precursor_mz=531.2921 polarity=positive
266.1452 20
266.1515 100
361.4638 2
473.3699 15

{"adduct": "[2M+H]+", "neutral_mass": "265.1426", "formula": "C13H19N3O3", "fragments": "266.1515 C13H20N3O3+", "instrument": "Bruker timsTOF Pro 2", "collision_energy": "20 eV", "ccs": "210.5"}
